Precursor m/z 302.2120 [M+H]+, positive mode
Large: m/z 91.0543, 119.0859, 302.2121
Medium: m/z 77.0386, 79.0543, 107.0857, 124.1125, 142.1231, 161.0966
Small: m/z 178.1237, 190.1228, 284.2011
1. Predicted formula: C19H27NO2
2. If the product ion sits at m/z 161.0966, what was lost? C8H15NO
3. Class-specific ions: 77.0386 = phenyl
4. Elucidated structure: CC(C)(CC(=O)N1CCC(O)C12CCCC2)c1ccccc1
5. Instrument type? Bruker timsTOF Pro 2
6. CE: stepped 20/40/60 eV
7. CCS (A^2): 171.2
